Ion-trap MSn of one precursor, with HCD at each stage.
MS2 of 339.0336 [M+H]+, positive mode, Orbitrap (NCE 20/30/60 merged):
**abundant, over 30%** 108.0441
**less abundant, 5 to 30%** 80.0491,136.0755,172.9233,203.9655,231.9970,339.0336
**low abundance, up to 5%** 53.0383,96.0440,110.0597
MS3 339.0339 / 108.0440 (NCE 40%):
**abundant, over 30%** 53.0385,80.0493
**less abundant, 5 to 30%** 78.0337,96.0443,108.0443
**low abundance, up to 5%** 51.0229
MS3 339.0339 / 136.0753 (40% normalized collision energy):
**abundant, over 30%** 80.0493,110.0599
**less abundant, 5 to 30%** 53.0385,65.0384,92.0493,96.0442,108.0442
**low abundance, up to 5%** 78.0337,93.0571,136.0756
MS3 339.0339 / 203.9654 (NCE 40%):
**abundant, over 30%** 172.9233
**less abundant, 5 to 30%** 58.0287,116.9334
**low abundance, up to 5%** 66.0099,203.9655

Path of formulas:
C14H16BrN2O3+, minus C8H10BrNO2 gives C6H6NO+
C14H16BrN2O3+, minus C6H6BrNO2 gives C8H10NO+
C14H16BrN2O3+, minus C8H9NO gives C6H7BrNO2+
Formula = C14H15BrN2O3
Name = 5-BROMO-N-[(2-ETHOXYPYRIDIN-3-YL)METHYL]-N-METHYLFURAN-2-CARBOXAMIDE
Smiles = c1ccc(CN(C)C(=O)c2ccc(Br)o2)c(OCC)n1
